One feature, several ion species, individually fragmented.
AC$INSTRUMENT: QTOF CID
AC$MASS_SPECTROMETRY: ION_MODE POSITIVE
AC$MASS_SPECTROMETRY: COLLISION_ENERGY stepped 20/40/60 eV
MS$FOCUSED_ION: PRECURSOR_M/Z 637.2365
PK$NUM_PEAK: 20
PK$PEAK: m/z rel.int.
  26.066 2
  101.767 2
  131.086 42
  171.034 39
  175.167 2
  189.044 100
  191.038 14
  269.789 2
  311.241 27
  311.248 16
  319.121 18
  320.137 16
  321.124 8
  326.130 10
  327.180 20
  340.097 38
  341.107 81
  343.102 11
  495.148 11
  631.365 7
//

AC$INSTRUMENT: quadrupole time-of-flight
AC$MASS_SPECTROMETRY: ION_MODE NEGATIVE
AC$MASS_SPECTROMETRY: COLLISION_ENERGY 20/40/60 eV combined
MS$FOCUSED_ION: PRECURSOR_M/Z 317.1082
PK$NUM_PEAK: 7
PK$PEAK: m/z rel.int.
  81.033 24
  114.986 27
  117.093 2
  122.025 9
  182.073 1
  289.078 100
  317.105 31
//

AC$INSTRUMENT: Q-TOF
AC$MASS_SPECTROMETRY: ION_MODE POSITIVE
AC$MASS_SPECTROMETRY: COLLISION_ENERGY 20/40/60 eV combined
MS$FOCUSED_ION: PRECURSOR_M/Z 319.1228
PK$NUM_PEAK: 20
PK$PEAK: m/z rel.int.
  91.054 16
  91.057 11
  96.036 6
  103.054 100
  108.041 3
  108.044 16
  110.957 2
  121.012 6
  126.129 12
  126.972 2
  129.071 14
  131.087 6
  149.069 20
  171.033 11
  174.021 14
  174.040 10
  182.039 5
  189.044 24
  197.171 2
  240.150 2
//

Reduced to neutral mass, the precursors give 318.1146 from 637.2365 as [2M+H]+, 318.1155 from 317.1082 as [M-H]-, 318.1155 from 319.1228 as [M+H]+.
Q: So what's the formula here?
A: C15H18N4O2S
Q: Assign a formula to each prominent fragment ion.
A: from the [M+H]+ precursor, 189.044 C5H9N4O2S+; 129.071 C10H9+; 108.044 C6H6NO+; 103.054 C8H7+; 91.054 C7H7+
Q: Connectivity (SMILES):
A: CS(=O)c1nncn1CC(=O)NC1(c2ccccc2)CCC1
Q: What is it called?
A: 2-(3-methanesulfinyl-4H-1,2,4-triazol-4-yl)-N-(1-phenylcyclobutyl)acetamide
